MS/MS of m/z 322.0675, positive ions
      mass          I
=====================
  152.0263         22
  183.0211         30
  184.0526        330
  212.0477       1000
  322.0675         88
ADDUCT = [M+H]+
FORMULA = C16H16ClNO2S
CLASS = Carboxylic acids and derivatives / Amino acids, peptides, and analogues
NAME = clopidogrel
SMILES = COC(=O)C(c1ccccc1Cl)N1CCc2sccc2C1
INSTRUMENT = Orbitrap ID-X
COLLISION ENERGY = 20% (normalized)
